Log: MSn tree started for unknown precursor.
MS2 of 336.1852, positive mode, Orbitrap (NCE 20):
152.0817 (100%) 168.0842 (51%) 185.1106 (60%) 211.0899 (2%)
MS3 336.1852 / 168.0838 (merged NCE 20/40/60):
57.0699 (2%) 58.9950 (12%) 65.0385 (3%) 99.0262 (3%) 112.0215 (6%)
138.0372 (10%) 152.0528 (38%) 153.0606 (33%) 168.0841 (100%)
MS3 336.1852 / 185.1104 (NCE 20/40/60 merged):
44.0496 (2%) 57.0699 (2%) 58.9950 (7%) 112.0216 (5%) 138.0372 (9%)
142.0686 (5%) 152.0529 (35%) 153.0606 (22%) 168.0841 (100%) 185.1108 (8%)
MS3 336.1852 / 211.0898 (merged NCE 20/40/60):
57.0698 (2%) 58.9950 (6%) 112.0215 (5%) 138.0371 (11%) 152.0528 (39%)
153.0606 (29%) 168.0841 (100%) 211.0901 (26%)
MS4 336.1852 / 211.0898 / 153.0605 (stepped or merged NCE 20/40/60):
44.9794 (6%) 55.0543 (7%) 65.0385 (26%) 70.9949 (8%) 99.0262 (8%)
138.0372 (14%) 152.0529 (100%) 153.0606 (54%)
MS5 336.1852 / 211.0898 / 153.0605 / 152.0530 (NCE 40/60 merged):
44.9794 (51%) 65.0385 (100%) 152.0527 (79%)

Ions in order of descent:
C16H26N5OS+, minus C7H12N4O gives C9H14NS+
C16H26N5OS+, minus C7H9N3O gives C9H17N2S+
C16H26N5OS+, minus C6H11N3 gives C10H15N2OS+, minus C2H4NO gives C8H11NS+, minus H gives C8H10NS+
Precursor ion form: [M+H]+
Formula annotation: C16H25N5OS
SMILES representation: CCc1cc(NC(=O)NC(C)c2nc(C(C)(C)C)cs2)n(C)n1
